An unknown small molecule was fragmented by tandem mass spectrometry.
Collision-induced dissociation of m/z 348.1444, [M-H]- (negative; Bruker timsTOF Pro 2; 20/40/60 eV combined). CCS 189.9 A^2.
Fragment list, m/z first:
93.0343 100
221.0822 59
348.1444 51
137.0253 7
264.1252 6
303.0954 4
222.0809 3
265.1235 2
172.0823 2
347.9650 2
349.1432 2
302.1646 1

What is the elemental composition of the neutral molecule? C18H23NO6. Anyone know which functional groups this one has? carboxylic acid; amide; benzene ring; morpholine. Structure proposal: O=C(O)CC1CN(C(=O)c2ccccc2OCC2CCCO2)CCO1.
